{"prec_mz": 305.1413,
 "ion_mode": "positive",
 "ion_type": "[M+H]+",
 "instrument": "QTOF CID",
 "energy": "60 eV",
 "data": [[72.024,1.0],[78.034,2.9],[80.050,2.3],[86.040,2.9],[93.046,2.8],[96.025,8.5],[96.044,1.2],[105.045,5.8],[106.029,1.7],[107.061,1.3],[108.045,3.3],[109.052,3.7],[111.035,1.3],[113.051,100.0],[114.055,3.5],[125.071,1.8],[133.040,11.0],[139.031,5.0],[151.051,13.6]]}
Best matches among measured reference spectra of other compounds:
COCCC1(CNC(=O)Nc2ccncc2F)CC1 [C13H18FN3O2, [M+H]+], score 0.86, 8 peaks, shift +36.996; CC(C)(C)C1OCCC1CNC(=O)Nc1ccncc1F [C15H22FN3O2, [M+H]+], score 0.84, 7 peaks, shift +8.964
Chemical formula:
C15H17FN4O2
Propose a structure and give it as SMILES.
CC(C)Oc1ccc(CNC(=O)Nc2ccncc2F)cn1
Chemical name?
1-(3-fluoropyridin-4-yl)-3-{[6-(propan-2-yloxy)pyridin-3-yl]methyl}urea
